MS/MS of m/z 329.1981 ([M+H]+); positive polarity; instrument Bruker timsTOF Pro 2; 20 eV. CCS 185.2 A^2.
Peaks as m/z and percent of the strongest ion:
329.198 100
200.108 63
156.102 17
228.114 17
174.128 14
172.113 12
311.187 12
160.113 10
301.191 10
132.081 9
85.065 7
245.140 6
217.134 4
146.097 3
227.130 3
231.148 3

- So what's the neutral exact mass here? 328.1899
- Give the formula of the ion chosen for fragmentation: C18H25N4O2+
- Peak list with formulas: 311.187 C18H23N4O+; 245.140 C13H17N4O+; 228.114 C13H14N3O+; 227.130 C13H15N4+; 85.065 C5H9O+
- Which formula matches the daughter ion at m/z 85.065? C5H9O+
- Which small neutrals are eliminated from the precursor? H2O (water) to 311.187
- Formula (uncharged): C18H24N4O2
- Rings/DBs: 9
- Groups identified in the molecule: amide; benzene ring
- Structure, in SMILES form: C1CCOC1CNC(=O)c1nnn(-c2ccc(C)cc2)c1C(C)C
